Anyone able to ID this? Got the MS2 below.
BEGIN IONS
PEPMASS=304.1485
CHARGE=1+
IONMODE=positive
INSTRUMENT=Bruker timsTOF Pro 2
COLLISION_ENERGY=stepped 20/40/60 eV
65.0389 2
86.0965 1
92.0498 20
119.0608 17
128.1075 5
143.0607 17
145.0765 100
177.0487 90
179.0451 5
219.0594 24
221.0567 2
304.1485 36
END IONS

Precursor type [M+H]+; M(neutral) = 304.1485 - 1.0073 = 303.1412 Da.
Considering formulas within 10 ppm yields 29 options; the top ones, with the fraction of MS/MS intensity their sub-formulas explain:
C16H21N3OS +2.3 ppm, 98%
C11H16F3N7 -2.3 ppm, 50%
C15H23ClFNO2 +3.6 ppm, 50%
C9H18FN9S +7.4 ppm, 81%
C16H18FN3O2 +9.6 ppm, 58%
Most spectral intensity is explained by C16H21N3OS; it sits at +2.3 ppm with RDBE 8.
Assigned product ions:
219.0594 C11H11N2OS+, loss of C5H11N
177.0487 C9H9N2S+, loss of C7H13NO
145.0765 C9H9N2+, loss of C7H13NOS
143.0607 C9H7N2+, loss of C7H15NOS
128.1075 C7H14NO+, loss of C9H8N2S
119.0608 C7H7N2+, loss of C9H15NOS
92.0498 C6H6N+, loss of C10H16N2OS
Fragment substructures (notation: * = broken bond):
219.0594 *C(=O)CSC(C)c1nc2ccccc2[nH]1
177.0487 *SC(C)c1nc2ccccc2[nH]1
145.0765 *C(C)c1nc2ccccc2[nH]1
143.0607 *C(C)c1nc2ccccc2[nH]1
The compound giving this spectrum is 2-{[1-(1H-1,3-benzodiazol-2-yl)ethyl]sulfanyl}-N-cyclopentylacetamide, C16H21N3OS, SMILES CC(SCC(=O)NC1CCCC1)c1nc2ccccc2[nH]1.
